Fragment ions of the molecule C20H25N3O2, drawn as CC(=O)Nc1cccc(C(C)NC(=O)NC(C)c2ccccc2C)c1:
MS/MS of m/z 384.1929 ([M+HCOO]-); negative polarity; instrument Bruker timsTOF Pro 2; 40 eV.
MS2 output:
134.061 ... 20%
135.093 ... 43%
160.077 ... 56%
161.074 ... 29%
177.103 ... 100%
203.083 ... 43%
296.177 ... 17%
338.187 ... 12%
Collision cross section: 193.7
